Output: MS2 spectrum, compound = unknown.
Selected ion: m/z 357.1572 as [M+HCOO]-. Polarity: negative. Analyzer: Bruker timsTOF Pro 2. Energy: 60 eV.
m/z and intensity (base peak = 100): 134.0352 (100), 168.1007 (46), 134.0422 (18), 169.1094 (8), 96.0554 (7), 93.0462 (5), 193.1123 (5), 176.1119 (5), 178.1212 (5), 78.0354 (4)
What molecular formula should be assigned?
C17H20N4O2
Structure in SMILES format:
Cc1cc(NC(=O)C2CCCN2C(=O)Cc2ccccc2)[nH]n1
